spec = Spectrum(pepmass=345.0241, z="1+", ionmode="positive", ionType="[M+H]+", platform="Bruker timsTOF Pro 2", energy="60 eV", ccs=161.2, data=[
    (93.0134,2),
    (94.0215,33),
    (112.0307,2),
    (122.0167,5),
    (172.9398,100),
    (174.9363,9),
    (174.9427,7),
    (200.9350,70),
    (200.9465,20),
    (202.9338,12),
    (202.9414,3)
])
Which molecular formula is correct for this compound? C13H14BrFN2O3
Propose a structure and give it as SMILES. Brc1cc(F)ccc1C(=O)N1CCCC(O)(C(N)=O)C1
